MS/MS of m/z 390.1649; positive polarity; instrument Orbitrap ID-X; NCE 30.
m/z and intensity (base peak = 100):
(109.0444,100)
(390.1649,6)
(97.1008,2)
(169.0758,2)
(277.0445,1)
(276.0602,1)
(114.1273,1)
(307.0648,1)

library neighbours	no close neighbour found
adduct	[M+H]+
neutral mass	389.1573
formula	C20H24FN3O2S
smiles	C1CCCC(CNC(=O)Cc2cc(=O)nc(SCc3ccc(F)cc3)[nH]2)C1
